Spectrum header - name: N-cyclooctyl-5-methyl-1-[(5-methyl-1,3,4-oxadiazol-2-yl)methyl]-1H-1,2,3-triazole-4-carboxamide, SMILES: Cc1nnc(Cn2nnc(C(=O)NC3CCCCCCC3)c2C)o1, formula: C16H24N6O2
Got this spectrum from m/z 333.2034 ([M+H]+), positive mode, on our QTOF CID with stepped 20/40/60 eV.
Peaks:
81.0460: I = 6
85.0411: I = 7
97.0407: I = 10
109.0406: I = 100
126.0668: I = 7
137.0353: I = 8
150.0669: I = 15
154.0615: I = 35
178.0617: I = 11
195.0884: I = 9
223.0944: I = 69
264.1714: I = 5
